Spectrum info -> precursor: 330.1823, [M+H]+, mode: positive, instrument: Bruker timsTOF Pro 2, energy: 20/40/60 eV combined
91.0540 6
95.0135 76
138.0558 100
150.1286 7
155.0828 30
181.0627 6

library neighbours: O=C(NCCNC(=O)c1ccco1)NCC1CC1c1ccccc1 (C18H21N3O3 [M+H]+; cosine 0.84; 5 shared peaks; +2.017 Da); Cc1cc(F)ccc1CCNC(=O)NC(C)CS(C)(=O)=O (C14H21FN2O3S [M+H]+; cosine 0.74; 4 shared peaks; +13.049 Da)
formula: C18H23N3O3
precursor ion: C18H24N3O3+
fragments: 155.0828 C7H11N2O2+, 138.0558 C7H8NO2+, 95.0135 C5H3O2+
smiles: CC(CCc1ccccc1)NC(=O)NCCNC(=O)c1ccco1
